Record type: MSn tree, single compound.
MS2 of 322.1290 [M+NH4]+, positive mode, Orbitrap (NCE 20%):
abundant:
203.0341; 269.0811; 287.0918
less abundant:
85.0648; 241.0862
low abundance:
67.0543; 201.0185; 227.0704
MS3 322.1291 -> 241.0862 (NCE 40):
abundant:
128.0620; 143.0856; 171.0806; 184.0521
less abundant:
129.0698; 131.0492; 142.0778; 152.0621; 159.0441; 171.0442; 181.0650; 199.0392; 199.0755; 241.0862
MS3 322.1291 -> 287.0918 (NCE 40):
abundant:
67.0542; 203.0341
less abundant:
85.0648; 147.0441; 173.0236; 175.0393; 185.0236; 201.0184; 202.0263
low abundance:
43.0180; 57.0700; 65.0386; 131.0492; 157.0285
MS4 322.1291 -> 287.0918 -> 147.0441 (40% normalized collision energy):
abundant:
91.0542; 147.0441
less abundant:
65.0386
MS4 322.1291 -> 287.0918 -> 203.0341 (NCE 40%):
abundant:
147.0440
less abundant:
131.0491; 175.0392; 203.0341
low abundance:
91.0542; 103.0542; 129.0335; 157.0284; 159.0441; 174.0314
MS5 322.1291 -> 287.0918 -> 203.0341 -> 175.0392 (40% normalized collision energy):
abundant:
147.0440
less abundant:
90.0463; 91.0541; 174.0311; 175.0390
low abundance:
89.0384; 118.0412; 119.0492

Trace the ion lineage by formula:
C16H20NO6+ -(CH7NO3)-> C15H13O3+
C16H20NO6+ -(H5NO)-> C16H15O5+ -(C5H8O)-> C11H7O4+ -(CO)-> C10H7O3+
Formula	C16H16O6
Np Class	Shikimates and Phenylpropanoids; Coumarins; Furocoumarins
Smiles	CC(C)(O)C(O)COc1c2occc2cc2ccc(=O)oc12
Name	Heraclenol
